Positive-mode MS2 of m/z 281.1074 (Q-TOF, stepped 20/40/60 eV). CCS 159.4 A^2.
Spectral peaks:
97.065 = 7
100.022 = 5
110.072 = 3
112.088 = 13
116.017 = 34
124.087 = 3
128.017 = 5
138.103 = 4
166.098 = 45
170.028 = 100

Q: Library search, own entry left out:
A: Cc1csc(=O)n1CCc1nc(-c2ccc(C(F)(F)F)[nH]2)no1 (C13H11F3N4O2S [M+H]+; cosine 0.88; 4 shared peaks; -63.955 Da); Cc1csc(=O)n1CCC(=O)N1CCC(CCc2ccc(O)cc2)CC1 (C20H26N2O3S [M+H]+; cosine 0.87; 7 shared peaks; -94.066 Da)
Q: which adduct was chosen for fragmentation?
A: [M+H]+
Q: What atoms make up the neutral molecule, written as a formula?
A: C12H16N4O2S
Q: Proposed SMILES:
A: Cc1csc(=O)n1CCC(=O)N(C)c1ccn(C)n1
Q: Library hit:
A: N-methyl-N-(1-methyl-1H-pyrazol-3-yl)-3-(4-methyl-2-oxo-2,3-dihydro-1,3-thiazol-3-yl)propanamide
